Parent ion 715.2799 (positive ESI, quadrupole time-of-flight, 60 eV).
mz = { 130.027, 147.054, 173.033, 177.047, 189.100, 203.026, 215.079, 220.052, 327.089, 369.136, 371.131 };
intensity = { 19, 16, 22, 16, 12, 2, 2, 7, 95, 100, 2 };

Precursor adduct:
[2M+Na]+
Monoisotopic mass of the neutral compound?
346.1463
Composition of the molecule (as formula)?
C17H22N4O2S
Canonical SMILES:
CC(C)Oc1ncccc1CNC(=O)NC(c1nccs1)C1CC1
